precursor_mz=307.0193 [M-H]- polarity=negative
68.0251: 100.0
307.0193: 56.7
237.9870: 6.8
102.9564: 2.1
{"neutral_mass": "308.0273", "formula": "C12H13BrN4O", "smiles": "CC(CC(=O)Nc1ccc(Br)cc1)n1cncn1", "instrument": "Orbitrap ID-X", "collision_energy": "NCE 20%"}
